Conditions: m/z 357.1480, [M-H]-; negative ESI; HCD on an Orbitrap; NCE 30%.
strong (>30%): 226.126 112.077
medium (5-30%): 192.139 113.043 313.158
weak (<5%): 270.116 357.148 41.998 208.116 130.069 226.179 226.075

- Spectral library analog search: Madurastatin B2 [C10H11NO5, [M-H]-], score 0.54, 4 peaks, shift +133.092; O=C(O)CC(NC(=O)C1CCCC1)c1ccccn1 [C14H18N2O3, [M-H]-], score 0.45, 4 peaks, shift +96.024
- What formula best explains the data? C16H26N2O5S
- Formula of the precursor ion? C16H25N2O5S-
- Product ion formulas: 313.158 C15H25N2O3S-; 270.116 C13H20NO3S-; 226.126 C12H20NOS-; 192.139 C12H18NO-; 113.043 C6H9S-; 112.077 C6H10NO-
- Chemical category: Organic acids and derivatives > Carboxylic acids and derivatives > Amino acids, peptides, and analogues
- Give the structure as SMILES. CC1(C)CC1C(=O)NC(=CCCCCSCC(N)C(=O)O)C(=O)O
- What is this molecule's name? Cilastatin
